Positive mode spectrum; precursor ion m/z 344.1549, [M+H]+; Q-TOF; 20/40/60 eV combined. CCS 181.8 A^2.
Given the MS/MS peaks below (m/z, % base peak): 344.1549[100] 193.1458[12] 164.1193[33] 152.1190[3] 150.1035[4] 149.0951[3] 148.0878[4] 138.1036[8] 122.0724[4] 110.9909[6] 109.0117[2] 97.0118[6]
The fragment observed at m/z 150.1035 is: C8H12N3+
Neutral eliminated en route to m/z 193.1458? C7H5NOS
Neutral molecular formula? C17H21N5OS
What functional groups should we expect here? secondary amine; thiophene
What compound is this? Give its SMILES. CC(C)c1nc2n(n1)CC(NCc1cc(-c3cccs3)on1)CC2
